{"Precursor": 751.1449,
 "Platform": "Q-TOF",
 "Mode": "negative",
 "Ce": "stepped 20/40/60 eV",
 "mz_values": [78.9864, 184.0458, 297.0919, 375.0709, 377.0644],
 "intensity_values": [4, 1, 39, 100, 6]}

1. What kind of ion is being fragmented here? [2M-H]-
2. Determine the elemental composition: C14H20N2O6S2
3. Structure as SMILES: C(=O)(c1ccc(C)s1)N1CCOC(CN(CC(=O)O)S(C)(=O)=O)C1
